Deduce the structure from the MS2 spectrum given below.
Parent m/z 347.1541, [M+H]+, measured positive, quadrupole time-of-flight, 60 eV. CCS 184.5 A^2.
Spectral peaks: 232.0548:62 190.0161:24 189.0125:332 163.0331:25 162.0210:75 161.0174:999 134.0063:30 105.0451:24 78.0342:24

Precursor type [M+H]+; M(neutral) = 347.1541 - 1.0073 = 346.1468 Da.
Neutral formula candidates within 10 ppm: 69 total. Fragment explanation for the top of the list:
C11H21F3N4O5 +1.2 ppm, 91%
C17H22N4O2S +1.4 ppm, 98%
C16H24ClFN2O3 +2.5 ppm, 92%
C10H25ClFN6O2P +5.5 ppm, 85%
C10H19FN10OS +5.8 ppm, 73%
C17H22N4O2S (+1.4 ppm, RDBE 9) gives the best fit to the product ions.
Product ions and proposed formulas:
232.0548 C11H10N3OS+, loss of C6H13NO
189.0125 C9H5N2OS+, loss of C8H18N2O
161.0174 C8H5N2S+, loss of C9H18N2O2
Which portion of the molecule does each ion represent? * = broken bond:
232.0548 *CCNC(=O)c1cnc(-c2ccccn2)s1
189.0125 *C(=O)c1cnc(-c2ccccn2)s1
161.0174 *c1cnc(-c2ccccn2)s1
Formula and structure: C17H22N4O2S; CC1(C)COCCN1CCNC(=O)c1cnc(-c2ccccn2)s1
